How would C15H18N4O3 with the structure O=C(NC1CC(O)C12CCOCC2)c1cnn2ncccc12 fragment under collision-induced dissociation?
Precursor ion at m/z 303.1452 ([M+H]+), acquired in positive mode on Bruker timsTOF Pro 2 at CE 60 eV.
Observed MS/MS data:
> 30 %: 146.036 [C7H4N3O+]
5–30 %: 90.034 [C6H4N+] 118.041 [C6H4N3+]
≤ 5 %: 91.031
